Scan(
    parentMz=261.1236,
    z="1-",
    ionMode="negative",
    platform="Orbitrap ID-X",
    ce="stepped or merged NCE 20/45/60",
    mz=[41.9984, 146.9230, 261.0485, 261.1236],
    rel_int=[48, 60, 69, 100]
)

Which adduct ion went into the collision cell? [M-H]-. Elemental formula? C14H18N2O3. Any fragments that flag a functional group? 41.9984 = cyanate. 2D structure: N(Cc1cccc(OC)c1)C(=O)C1CCC(=O)NC1.
